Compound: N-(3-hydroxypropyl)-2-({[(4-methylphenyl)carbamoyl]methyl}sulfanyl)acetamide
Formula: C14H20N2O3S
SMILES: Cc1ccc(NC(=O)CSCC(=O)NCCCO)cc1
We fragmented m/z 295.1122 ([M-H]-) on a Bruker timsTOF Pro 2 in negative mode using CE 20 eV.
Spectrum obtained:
	90.003=83.0
	98.025=35.1
	106.067=45.1
	116.018=23.3
	146.028=100.0
	148.077=23.6
	154.051=9.4
	178.033=32.3
	179.041=21.4
	188.039=23.5
	261.125=86.7
	295.112=19.1
CCS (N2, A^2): 171.1
